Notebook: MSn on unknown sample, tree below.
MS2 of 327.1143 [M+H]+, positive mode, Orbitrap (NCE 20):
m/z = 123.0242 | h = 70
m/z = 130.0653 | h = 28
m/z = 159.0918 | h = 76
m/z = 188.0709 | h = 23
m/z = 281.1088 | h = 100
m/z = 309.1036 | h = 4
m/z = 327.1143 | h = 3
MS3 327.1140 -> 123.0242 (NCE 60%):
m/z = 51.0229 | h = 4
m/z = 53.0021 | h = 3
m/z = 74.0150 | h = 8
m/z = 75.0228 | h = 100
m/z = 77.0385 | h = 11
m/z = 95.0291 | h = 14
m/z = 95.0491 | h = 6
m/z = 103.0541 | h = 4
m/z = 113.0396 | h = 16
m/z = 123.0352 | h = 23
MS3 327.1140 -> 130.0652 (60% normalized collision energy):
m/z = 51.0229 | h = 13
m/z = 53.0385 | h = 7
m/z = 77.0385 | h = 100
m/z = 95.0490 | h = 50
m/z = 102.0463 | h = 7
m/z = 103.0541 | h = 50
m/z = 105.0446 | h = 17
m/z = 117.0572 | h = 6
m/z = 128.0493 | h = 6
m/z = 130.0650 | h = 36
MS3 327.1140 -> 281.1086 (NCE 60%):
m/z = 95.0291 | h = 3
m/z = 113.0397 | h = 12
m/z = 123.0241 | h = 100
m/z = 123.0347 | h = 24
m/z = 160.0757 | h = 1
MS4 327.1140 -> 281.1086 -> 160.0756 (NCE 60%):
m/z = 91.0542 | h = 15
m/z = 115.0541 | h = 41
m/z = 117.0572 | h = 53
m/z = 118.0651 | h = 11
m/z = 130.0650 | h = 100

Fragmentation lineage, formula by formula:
C18H16FN2O3+ -(C11H12N2O2)-> C7H4FO+
C18H16FN2O3+ -(C9H8FNO3)-> C9H8N+
C18H16FN2O3+ -(CH2O2)-> C17H14FN2O+ -(C7H4FN)-> C10H10NO+
- Formula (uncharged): C18H15FN2O3
- What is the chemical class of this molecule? Benzenoids > Benzene and substituted derivatives > Benzoic acids and derivatives
- Any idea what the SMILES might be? O=C(NC(Cc1c[nH]c2ccccc12)C(=O)O)c1ccc(F)cc1
